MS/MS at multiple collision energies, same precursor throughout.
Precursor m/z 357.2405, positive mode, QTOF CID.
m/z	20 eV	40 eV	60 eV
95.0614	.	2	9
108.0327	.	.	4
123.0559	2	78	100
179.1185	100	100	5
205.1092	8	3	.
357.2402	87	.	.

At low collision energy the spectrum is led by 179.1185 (C10H15N2O+); at high energy, 123.0559 (C6H7N2O+) takes over.
- Adduct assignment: [M+H]+
- Assign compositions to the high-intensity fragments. 179.1185 C10H15N2O+; 123.0559 C6H7N2O+
- Give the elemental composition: C19H28N6O
- SMILES: CCc1c(C(=O)N2CCCC(c3ccnc(N)n3)C2)cnn1CC(C)C
- Name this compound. 4-{1-[5-ethyl-1-(2-methylpropyl)-1H-pyrazole-4-carbonyl]piperidin-3-yl}pyrimidin-2-amine
